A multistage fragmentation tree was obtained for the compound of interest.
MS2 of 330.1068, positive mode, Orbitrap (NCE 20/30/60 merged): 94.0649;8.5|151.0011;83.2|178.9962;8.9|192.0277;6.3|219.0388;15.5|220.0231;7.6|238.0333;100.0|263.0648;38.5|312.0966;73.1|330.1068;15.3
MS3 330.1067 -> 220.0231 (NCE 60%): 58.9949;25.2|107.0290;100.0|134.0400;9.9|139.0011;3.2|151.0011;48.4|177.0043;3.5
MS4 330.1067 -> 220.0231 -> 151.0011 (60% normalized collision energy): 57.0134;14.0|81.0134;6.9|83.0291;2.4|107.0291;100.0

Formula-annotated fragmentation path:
C17H17FN3OS+ -(C6H10N2)-> C11H7FNOS+
Adduct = [M+H]+
Formula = C17H16FN3OS
Smiles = c1(-c2sc(C)nc2C(=O)NCCn2cccc2)ccc(F)cc1
